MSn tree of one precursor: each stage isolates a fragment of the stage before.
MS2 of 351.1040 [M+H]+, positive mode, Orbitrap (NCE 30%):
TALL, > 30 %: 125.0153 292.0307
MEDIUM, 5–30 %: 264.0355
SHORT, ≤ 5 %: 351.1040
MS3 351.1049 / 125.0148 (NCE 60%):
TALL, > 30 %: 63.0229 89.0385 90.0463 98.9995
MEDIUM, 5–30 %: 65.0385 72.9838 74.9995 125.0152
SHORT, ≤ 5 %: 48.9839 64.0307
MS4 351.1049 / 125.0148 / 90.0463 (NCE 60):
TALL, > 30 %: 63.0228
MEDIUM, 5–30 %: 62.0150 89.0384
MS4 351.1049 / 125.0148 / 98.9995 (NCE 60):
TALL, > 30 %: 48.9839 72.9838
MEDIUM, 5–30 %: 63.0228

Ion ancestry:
C16H20ClN4OS+, minus C9H14N4OS gives C7H6Cl+, minus Cl gives C7H6+
C16H20ClN4OS+, minus C9H14N4OS gives C7H6Cl+, minus C2H2 gives C5H4Cl+
{"formula": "C16H19ClN4OS", "smiles": "CCCNC(=O)CSc1cc(NCc2ccc(Cl)cc2)ncn1"}
